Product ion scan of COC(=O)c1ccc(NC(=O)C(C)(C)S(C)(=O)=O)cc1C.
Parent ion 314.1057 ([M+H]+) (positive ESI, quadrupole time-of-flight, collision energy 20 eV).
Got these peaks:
- 235.121 (100) [C13H17NO3+]
- 206.118 (82) [C12H16NO2+]
- 234.113 (58) [C13H16NO3+]
- 314.107 (52) [C14H20NO5S+]
- 217.110 (37) [C13H15NO2+]
- 282.080 (36) [C13H16NO4S+]
- 296.096 (31) [C14H18NO4S+]
- 121.032 (30) [C4H9O2S+]
- 149.027 (14) [C5H9O3S+]
- 202.087 (12) [C12H12NO2+]
- 134.061 (8) [C8H8NO+]
- 203.094 (8) [C12H13NO2+]
CCS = 175.7
